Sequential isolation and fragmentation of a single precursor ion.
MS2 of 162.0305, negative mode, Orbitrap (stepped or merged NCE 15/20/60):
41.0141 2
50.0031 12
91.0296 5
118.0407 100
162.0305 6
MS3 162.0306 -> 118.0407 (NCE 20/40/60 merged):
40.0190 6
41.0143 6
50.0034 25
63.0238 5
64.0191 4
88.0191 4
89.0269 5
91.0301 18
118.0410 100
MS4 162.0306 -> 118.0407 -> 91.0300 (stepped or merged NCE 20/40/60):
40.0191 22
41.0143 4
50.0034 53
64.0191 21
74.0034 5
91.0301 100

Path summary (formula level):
C7H4N3O2- -(CO2)-> C6H4N3- -(CHN)-> C5H3N2-
adduct: [M-H]-
formula: C7H5N3O2
smiles: O=C(O)c1cccc2nncn12
name: [1,2,4]TRIAZOLO[4,3-A]PYRIDINE-5-CARBOXYLIC ACID
